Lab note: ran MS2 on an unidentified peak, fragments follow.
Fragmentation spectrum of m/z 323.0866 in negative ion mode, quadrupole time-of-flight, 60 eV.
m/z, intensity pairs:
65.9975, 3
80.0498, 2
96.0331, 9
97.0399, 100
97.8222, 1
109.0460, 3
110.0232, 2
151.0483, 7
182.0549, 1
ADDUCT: [M-H]-
NEUTRAL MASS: 324.0944
FRAGMENTS: 97.0399 C4H5N2O-, 96.0331 C4H4N2O-, 65.9975 C3NO-
FORMULA: C15H17FN2O3S
RDBE: 8
GROUPS: amide, benzene ring, aryl fluoride
SMILES: Cc1cc(NC(=O)C(C)S(=O)Cc2ccc(C)c(F)c2)on1
